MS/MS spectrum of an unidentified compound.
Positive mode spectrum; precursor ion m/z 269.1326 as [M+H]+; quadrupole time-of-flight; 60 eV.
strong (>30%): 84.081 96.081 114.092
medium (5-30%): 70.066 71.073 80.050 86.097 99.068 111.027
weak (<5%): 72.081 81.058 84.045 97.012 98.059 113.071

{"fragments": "114.092 C6H12NO+, 99.068 C5H9NO+, 96.081 C6H10N+, 84.081 C5H10N+, 70.066 C4H8N+", "formula": "C13H20N2O2S", "rdbe": "5", "smiles": "CC1CN(CC(=O)NCCc2cccs2)CCO1"}
